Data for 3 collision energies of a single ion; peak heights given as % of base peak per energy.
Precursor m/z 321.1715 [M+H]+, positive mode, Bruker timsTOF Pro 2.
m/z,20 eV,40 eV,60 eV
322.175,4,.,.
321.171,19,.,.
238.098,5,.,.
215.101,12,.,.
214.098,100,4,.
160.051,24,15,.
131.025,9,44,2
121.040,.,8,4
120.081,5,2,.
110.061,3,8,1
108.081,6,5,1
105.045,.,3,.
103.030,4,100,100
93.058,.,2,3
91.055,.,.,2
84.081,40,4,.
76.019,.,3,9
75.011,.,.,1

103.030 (C6H3N2+) becomes the base peak at high energy, while 214.098 (C12H12N3O+) holds that role at low energy.
Question: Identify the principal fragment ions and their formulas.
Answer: 214.098 C12H12N3O+; 160.051 C8H6N3O+; 131.025 C7H3N2O+; 103.030 C6H3N2+; 84.081 C5H10N+
Question: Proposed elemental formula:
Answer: C19H20N4O
Question: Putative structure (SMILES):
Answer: Cc1cccc(NC2CCN(C(=O)c3cc(C#N)ccn3)CC2)c1
